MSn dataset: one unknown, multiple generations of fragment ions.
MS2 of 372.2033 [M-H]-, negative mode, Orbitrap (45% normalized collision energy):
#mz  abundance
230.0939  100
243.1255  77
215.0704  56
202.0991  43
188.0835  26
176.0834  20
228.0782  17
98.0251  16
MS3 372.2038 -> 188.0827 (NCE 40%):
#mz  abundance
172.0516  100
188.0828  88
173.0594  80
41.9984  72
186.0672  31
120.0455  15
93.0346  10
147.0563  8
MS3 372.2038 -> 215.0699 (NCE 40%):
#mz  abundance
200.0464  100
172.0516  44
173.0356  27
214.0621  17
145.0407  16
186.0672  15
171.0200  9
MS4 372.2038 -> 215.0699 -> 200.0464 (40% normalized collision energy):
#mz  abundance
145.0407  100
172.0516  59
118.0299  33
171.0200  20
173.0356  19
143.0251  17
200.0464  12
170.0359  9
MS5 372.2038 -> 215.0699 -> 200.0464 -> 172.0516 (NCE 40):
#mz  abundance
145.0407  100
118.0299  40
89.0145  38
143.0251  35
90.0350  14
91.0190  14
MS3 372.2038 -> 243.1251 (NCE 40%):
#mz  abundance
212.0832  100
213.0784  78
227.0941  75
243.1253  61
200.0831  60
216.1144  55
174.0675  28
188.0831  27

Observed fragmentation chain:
C19H26N5O3- -(C9H16N2O2)-> C10H10N3O-
C19H26N5O3- -(C8H17N2O)-> C11H9N3O2- -(CH3)-> C10H6N3O2- -(CO)-> C9H6N3O-
C19H26N5O3- -(C6H11NO2)-> C13H15N4O-
Question: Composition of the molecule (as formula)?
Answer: C19H27N5O3
Question: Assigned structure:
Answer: Cc1nn(C)c2[nH]c(=O)c(CCC(=O)NCC(=O)N3CCCCC3)c(C)c12
